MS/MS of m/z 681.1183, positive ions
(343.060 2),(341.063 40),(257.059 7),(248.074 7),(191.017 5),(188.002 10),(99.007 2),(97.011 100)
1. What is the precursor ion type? [2M+H]+
2. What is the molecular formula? C14H16N2O4S2
3. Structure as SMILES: CNS(=O)(=O)c1cc(C(=O)N(Cc2ccsc2)C2CC2)co1
4. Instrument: Bruker timsTOF Pro 2
5. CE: 40 eV
6. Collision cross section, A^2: 241.6
